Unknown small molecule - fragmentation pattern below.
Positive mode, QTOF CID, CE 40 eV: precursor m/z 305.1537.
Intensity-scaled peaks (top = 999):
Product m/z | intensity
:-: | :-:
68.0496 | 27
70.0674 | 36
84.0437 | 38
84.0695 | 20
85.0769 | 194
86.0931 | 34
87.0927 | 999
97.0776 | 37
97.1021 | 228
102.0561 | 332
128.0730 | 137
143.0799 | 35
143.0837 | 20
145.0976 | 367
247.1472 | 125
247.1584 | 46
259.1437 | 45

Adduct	[M+H]+
Formula	C13H24N2O4S
Smiles	O=C(CO)N1CCN(S(=O)(=O)CC2CCCCC2)CC1
